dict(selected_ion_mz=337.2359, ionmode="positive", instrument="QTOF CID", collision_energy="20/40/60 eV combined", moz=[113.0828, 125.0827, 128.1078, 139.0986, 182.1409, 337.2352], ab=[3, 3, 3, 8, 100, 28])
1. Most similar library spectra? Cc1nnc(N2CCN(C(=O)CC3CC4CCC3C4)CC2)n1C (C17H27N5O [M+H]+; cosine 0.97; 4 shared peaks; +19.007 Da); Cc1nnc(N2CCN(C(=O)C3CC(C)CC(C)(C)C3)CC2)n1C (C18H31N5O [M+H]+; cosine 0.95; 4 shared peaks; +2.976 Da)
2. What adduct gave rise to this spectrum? [M+H]+
3. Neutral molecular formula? C16H28N6O2
4. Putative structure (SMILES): Cc1nnc(N2CCN(C(=O)C(C)NC(=O)C(C)(C)C)CC2)n1C
